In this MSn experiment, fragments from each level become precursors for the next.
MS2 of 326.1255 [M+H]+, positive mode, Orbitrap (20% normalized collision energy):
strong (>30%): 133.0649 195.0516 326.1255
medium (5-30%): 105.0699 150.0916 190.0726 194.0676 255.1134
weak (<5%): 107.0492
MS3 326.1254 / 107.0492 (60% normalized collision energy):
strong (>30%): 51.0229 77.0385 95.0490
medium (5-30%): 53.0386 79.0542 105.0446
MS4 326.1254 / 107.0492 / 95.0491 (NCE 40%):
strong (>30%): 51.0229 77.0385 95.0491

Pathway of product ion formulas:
C16H16N5O3+, minus C9H9N5O2 gives C7H7O+, minus C gives C6H7O+
{"formula": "C16H15N5O3", "smiles": "c12ncn(C)c(=O)c1n[nH]c2C(=O)N1CC(Oc2ccccc2)C1"}
